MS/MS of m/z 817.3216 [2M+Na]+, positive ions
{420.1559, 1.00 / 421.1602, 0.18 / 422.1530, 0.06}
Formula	C21H24ClN5O
Precursor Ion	C42H48Cl2N10NaO2+
Smiles	Cc1cc(C)n2ncc(C(=O)N3CCN(C(C)c4ccccc4Cl)CC3)c2n1
Instrument	Bruker timsTOF Pro 2
Collision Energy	40 eV
Ccs	286.9
